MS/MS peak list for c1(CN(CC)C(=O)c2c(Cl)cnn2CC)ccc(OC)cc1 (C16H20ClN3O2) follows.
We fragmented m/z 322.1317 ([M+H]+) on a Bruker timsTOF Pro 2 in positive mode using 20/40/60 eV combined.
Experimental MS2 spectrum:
77.0386|7
78.0462|5
91.0546|7
115.0063|2
121.0654|100
128.9855|5
157.0169|5
322.1321|28
Collision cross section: 169.3
